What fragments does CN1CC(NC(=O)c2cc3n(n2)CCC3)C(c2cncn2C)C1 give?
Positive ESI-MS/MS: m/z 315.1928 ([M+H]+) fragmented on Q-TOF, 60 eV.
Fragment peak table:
77.039, int 10
80.050, int 5 = C5H6N+
94.066, int 6 = C6H8N+
95.061, int 3 = C5H7N2+
109.077, int 10 = C6H9N2+
121.077, int 6 = C7H9N2+
123.092, int 11 = C7H11N2+
133.076, int 5 = C8H9N2+
134.072, int 3 = C7H8N3+
135.056, int 100 = C7H7N2O+
150.067, int 7 = C7H8N3O+
162.103, int 5 = C9H12N3+
CCS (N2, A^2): 182.3
